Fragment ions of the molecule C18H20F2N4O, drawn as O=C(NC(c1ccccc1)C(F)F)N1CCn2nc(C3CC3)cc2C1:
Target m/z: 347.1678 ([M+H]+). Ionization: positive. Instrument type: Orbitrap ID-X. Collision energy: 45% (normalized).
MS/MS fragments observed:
44.0493, 6 <C2H6N+>; 56.0492, 44 <C3H6N+>; 81.0444, 3 <C4H5N2+>; 91.0539, 8 <C7H7+>; 95.0488, 10; 97.0757, 17; 109.0757, 49 <C6H9N2+>; 121.0756, 83 <C7H9N2+>; 135.0914, 29 <C8H11N2+>; 136.0866, 3 <C7H10N3+>; 139.0863, 26; 141.0507, 7 <C8H7F2+>; 147.0914, 4 <C9H11N2+>; 162.1023, 5 <C9H12N3+>; 164.1180, 100 <C9H14N3+>; 190.0973, 6 <C10H12N3O+>
